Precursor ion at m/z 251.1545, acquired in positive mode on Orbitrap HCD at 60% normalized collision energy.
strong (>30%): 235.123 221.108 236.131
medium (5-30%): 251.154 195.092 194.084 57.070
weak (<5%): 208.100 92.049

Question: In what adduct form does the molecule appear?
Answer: [M+H]+
Question: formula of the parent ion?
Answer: C17H19N2+
Question: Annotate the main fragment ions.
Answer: 236.131 C16H16N2+, 235.123 C16H15N2+, 221.108 C15H13N2+
Question: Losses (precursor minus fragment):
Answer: CH3 (a methyl radical) to 236.131
Question: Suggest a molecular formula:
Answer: C17H18N2
Question: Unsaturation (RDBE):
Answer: 10
Question: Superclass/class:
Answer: Organoheterocyclic compounds > Benzimidazoles > Phenylbenzimidazoles
Question: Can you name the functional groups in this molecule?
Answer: benzene ring; imidazole
Question: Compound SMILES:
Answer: CC(C)(C)c1ccc(-c2nc3ccccc3[nH]2)cc1
